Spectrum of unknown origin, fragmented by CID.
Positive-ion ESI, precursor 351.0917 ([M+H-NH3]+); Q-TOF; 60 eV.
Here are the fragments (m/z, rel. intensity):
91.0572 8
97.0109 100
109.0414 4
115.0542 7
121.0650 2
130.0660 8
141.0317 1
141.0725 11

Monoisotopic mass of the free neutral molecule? 367.1103. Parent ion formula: C18H15N4O2S+. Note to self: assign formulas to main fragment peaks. 130.0660 C9H8N+; 115.0542 C9H7+; 97.0109 C5H5S+. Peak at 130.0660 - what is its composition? C9H8N+. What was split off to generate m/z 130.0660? C9H7N3O2S. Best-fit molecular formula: C18H17N5O2S. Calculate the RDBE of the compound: 13. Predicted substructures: amide; benzene ring; thiophene. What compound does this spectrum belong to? (3S)-2-{1-[(thiophen-2-yl)methyl]-1H-1,2,3-triazole-4-carbonyl}-1,2,3,4-tetrahydroisoquinoline-3-carboxamide. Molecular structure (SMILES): NC(=O)C1Cc2ccccc2CN1C(=O)c1cn(Cc2cccs2)nn1.
